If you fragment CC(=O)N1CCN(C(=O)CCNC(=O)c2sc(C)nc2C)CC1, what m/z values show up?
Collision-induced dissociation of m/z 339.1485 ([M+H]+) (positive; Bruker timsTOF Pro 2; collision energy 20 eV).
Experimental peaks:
114.038 = 5 C5H8NS+
129.103 = 8 C6H13N2O+
140.017 = 38 C6H6NOS+
169.044 = 9 C7H9N2OS+
183.114 = 9 C9H15N2O2+
184.111 = 3
211.054 = 100 C9H11N2O2S+
226.120 = 9 C10H16N3O3+
339.150 = 28 C15H23N4O3S+
